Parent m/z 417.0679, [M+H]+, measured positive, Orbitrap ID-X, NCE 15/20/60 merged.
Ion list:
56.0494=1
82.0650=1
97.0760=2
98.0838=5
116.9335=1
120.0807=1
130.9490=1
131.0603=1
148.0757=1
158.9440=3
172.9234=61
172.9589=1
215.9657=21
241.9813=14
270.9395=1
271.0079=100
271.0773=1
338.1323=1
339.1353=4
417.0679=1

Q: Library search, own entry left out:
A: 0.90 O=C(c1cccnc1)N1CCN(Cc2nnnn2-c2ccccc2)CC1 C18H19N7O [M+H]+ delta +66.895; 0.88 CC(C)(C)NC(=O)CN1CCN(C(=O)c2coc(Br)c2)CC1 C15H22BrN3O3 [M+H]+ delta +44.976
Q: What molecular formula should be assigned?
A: C17H17BrN6O2
Q: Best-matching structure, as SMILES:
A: O=C(c1ccc(Br)o1)N1CCN(Cc2nnnn2-c2ccccc2)CC1
